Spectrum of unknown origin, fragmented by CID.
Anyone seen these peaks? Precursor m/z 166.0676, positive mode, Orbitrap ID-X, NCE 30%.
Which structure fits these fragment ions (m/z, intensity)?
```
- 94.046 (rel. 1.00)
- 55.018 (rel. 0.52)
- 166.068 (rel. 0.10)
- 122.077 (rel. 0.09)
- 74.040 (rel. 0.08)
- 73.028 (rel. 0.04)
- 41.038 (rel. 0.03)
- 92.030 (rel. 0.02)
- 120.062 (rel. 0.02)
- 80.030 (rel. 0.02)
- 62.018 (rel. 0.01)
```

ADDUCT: [M+H]+
FORMULA: C6H9F2NO2
NAME: 1-(2,2-difluoroethyl)azetidine-3-carboxylic acid
SMILES: O=C(O)C1CN(CC(F)F)C1
